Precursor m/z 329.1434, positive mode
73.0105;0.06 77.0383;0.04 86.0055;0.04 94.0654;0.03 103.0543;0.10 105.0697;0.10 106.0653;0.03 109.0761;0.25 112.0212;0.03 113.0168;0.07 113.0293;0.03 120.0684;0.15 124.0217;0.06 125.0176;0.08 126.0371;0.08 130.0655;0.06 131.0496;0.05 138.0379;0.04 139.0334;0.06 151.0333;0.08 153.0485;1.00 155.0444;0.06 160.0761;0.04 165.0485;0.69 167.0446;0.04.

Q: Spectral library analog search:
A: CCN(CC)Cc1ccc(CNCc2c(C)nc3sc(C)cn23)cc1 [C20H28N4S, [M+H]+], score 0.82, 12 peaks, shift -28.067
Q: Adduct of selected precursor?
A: [M+H]+
Q: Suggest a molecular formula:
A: C17H20N4OS
Q: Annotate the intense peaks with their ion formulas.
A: 165.0485 C8H9N2S+, 153.0485 C7H9N2S+, 151.0333 C7H7N2S+, 105.0697 C8H9+, 103.0543 C8H7+
Q: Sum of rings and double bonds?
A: 10
Q: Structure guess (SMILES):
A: Cc1cn2c(CNCCc3cccc(C(N)=O)c3)c(C)nc2s1
Q: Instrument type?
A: Bruker timsTOF Pro 2
Q: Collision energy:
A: 60 eV
Q: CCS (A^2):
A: 164.8
